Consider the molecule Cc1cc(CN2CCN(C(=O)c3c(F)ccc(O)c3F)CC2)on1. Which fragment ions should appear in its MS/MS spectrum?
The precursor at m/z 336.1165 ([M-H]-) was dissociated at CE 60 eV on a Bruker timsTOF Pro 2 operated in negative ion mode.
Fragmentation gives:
++, 5-30%: 116.0144,125.0373,136.0201,157.0100,160.0563,164.0539,177.0184
+++, 30-100%: 89.0024,109.0099,164.0143,177.0238,178.0304
Collision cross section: 195.0
